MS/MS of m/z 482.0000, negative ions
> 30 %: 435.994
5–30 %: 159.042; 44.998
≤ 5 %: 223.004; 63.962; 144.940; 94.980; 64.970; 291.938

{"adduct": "[M+HCOO]-", "formula": "C15H15BrF3N3O2S", "fragments": "435.994 C15H14BrF3N3O2S-", "groups": "sulfonamide, benzene ring, pyrazole, trifluoromethyl, aryl bromide", "smiles": "O=S(=O)(Cc1ccc(C(F)(F)F)cc1)N1CC(Cn2cc(Br)cn2)C1", "instrument": "Orbitrap ID-X", "collision_energy": "20% (normalized)"}
